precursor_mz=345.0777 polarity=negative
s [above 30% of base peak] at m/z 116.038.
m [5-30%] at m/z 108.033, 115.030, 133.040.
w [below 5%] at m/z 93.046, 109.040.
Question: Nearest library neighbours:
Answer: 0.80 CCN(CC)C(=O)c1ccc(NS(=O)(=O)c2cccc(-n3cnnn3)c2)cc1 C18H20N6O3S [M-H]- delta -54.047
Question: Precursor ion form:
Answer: [M-H]-
Question: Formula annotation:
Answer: C14H14N6O3S
Question: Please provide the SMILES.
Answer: CCOc1ncccc1NS(=O)(=O)c1cccc(-n2cnnn2)c1
Question: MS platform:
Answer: Bruker timsTOF Pro 2
Question: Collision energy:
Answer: 60 eV
Question: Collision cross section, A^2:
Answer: 175.0
